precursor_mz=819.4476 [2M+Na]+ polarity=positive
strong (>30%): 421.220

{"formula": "C20H29F3N4O", "instrument": "Bruker timsTOF Pro 2", "collision_energy": "stepped 20/40/60 eV", "ccs": "281.3"}
